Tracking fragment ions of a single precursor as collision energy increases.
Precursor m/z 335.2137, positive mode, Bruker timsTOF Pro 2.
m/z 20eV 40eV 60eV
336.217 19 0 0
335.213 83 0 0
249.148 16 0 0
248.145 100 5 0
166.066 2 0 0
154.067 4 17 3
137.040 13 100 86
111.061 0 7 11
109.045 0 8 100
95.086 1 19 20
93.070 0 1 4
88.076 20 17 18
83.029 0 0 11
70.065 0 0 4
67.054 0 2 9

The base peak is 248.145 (C15H19FNO+) when the collision energy is low and 109.045 (C7H6F+) when it is high.
- What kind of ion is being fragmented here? [M+H]+
- Annotated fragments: 248.145 C15H19FNO+, 154.067 C8H9FNO+, 137.040 C8H6FO+, 111.061 C7H8F+, 109.045 C7H6F+, 95.086 C7H11+, 88.076 C4H10NO+
- Molecular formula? C19H27FN2O2
- Please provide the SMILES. Cc1ccc(C(=O)NCC2(N3CCOCC3)CCCCC2)cc1F
